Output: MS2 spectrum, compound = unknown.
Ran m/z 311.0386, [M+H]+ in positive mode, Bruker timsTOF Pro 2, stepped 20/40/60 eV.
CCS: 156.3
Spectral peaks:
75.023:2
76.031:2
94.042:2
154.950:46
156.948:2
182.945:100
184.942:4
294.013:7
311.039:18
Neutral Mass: 310.0317
Precursor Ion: C13H16BrN2O2+
Fragments: 294.013 C13H13BrNO2+; 182.945 C7H4BrO+; 154.950 C6H4Br+
Neutral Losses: H3N (ammonia) to 294.013
Formula: C13H15BrN2O2
Rdbe: 7
Smiles: CC1CN(C(=O)c2ccccc2Br)CC1C(N)=O
